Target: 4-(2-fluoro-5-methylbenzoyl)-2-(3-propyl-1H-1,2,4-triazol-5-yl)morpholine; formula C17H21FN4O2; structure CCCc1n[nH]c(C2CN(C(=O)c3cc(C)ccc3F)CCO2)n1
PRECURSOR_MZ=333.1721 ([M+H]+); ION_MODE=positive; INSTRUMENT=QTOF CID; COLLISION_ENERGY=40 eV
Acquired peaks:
83.0291:2 109.0452:12[C7H6F+] 136.0562:2[C8H7FN+] 137.0403:100[C8H6FO+] 180.0824:4[C10H11FNO+] 222.0932:2[C12H13FNO2+] 244.1253:6 246.1404:3 262.1347:3
Collision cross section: 176.7
